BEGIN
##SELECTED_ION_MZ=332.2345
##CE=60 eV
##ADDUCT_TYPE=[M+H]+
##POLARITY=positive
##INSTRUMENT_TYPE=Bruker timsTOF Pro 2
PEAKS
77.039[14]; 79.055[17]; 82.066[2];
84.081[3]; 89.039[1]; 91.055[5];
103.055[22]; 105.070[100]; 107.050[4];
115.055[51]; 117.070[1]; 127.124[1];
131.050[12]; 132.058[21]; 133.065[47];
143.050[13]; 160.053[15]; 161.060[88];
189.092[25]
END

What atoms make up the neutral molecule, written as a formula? C19H29N3O2. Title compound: [(1,4-dimethylpiperazin-2-yl)methyl][1-(7-ethoxy-1-benzofuran-2-yl)ethyl]amine. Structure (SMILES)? CCOc1cccc2cc(C(C)NCC3CN(C)CCN3C)oc12.
